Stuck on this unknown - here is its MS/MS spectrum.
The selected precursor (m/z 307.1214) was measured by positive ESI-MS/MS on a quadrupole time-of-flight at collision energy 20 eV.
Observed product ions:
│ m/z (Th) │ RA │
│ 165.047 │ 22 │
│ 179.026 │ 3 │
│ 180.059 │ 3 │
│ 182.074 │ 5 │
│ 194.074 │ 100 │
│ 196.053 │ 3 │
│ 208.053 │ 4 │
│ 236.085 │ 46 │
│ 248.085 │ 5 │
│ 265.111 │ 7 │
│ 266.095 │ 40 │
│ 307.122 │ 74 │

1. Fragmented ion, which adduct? [M+H]+
2. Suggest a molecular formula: C16H19ClN2O2
3. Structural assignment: CC(=O)N1CC(C(=O)N2CCCC2c2ccccc2Cl)C1
